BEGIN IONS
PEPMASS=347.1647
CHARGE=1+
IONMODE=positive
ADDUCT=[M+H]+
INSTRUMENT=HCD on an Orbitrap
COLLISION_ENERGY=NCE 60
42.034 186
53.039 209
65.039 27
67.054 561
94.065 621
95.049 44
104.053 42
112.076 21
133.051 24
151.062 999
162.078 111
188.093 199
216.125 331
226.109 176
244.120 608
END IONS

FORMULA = C16H22N6OS
SMILES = Cn1ncc2c(N3CCCC(C(=O)N4CCSCC4)C3)ncnc21
NAME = 4-(1-{1-methyl-1H-pyrazolo[3,4-d]pyrimidin-4-yl}piperidine-3-carbonyl)thiomorpholine
